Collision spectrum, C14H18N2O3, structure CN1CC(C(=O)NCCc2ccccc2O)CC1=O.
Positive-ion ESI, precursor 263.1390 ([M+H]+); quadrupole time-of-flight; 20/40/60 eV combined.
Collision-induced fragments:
mz 220.098 abund 1.000 "C12H14NO3+"
mz 121.065 abund 0.973 "C8H9O+"
mz 263.140 abund 0.626 "C14H19N2O3+"
mz 103.055 abund 0.241 "C8H7+"
mz 77.039 abund 0.216 "C6H5+"
mz 98.061 abund 0.128 "C5H8NO+"
mz 91.055 abund 0.113 "C7H7+"
mz 93.070 abund 0.101 "C7H9+"
mz 202.086 abund 0.096 "C12H12NO2+"
mz 138.092 abund 0.081 "C8H12NO+"
mz 100.040 abund 0.035 "C4H6NO2+"
mz 143.082 abund 0.022 "C6H11N2O2+"
